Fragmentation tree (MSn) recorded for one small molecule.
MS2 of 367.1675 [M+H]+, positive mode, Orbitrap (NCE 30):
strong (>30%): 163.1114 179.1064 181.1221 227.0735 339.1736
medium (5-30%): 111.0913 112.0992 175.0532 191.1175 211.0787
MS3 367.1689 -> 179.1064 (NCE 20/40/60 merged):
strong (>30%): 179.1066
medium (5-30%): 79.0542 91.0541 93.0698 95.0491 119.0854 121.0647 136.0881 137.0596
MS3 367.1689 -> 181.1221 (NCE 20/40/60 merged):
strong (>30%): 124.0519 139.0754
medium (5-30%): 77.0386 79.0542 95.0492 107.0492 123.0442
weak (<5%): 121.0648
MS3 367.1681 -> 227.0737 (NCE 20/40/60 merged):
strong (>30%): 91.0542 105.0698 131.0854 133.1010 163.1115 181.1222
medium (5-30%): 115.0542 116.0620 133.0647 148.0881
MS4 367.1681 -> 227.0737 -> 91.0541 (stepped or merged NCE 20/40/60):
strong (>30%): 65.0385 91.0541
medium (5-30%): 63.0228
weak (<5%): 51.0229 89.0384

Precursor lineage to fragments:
C18H27N2O4S+ -(C7H12N2O)-> C11H15O3S+ -(C4H8O3S)-> C7H7+
Q: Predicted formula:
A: C18H26N2O4S
Q: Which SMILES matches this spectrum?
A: C1(=O)CN(S(=O)(=O)c2cc(C(C)C)c(OC)cc2C)CCN1C1CC1
